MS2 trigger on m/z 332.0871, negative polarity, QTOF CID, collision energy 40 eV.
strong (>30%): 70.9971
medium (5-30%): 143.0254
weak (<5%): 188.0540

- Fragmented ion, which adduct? [M-H]-
- Neutral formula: C19H15N3OS
- Groups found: amide, nitrile, benzene ring, thiazole
- Structure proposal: Cc1nc(Cc2ccccc2)sc1C(=O)Nc1cccc(C#N)c1
